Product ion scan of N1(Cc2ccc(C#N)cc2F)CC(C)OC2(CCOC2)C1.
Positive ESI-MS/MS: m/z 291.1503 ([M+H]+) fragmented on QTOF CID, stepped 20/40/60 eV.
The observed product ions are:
- big peaks (> 30 %): 134.041 [C8H5FN+] 221.109 [C12H14FN2O+] 291.151 [C16H20FN2O2+]
- mid-size peaks (5–30 %): 107.030 [C7H4F+] 191.098 [C11H12FN2+]
- small peaks (≤ 5 %): 112.076 [C6H10NO+] 157.110 [C8H15NO2+]
